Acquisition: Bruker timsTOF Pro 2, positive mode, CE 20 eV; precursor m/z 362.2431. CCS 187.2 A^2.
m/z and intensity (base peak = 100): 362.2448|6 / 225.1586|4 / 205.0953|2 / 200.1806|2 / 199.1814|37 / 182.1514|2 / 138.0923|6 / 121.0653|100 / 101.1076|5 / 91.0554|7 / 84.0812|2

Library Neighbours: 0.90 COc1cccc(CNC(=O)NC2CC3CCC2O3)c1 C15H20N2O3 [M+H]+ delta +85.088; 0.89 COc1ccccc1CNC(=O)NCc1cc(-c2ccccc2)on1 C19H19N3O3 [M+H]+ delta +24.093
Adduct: [M+H]+
Neutral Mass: 361.2365
Formula: C20H31N3O3
Fragments: 199.1814 C11H23N2O+; 138.0923 C8H12NO+; 121.0653 C8H9O+; 101.1076 C5H13N2+; 91.0554 C7H7+
Groups: amide, methoxy, urea, benzene ring, piperidine
Smiles: CCC(CC)C(=O)N1CCC(NC(=O)NCc2ccccc2OC)CC1
